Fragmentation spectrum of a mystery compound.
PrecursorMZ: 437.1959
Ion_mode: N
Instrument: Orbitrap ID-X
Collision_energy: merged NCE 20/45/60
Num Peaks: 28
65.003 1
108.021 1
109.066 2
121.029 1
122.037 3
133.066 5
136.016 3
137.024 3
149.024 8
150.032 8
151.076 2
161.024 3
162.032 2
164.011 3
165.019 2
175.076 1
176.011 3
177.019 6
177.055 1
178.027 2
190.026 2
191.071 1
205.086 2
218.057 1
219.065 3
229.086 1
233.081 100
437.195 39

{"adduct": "[M-H]-", "formula": "C26H30O6", "name": "Tomentosanol A", "smiles": "C=CC(C)(C)c1cc(C2COc3cc(O)c(CC=C(C)C)c(O)c3C2=O)c(OC)cc1O"}
